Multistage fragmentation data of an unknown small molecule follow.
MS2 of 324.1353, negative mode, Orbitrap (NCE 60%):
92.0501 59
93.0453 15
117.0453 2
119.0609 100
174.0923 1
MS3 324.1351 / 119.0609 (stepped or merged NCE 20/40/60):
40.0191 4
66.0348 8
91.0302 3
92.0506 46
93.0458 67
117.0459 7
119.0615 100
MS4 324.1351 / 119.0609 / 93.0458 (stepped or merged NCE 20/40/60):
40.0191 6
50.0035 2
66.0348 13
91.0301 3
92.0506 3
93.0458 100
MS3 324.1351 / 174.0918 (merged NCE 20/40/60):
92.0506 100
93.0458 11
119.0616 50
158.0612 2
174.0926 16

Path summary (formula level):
C18H18N3O3-, minus C11H11NO3 gives C7H7N2-, minus C2H2 gives C5H5N2-
C18H18N3O3-, minus C7H6N2O2 gives C11H12NO-
adduct	[M-H]-
formula	C18H19N3O3
smiles	O=C(O)c1cccc(N2CCCC(C(=O)Nc3ccccc3)C2)n1
